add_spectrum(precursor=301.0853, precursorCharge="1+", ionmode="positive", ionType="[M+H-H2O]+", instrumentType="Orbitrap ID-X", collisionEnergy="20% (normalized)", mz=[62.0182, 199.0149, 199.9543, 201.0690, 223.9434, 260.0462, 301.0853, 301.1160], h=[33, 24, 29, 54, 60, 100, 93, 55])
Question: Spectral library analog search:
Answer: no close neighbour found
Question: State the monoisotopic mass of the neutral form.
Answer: 318.0892
Question: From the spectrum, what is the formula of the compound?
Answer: C20H14O4
Question: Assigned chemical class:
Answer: Benzenoids > Benzene and substituted derivatives > Benzophenones
Question: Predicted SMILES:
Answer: C(=O)(O)c1ccccc1C(=O)c1ccc(O)c(-c2ccccc2)c1
Question: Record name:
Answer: Fendizoic acid
